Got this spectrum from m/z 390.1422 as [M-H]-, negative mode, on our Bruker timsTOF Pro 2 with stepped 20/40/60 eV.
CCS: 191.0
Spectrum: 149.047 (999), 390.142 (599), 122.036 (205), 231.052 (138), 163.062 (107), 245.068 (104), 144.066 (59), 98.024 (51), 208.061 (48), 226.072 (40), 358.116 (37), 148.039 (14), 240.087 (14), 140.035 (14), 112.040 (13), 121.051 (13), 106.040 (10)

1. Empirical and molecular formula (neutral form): C17H21N5O6
2. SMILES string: COC(=O)C1CC(O)CN(C(=O)CCC(=O)Nc2ccc3[nH]c(=O)[nH]c3n2)C1
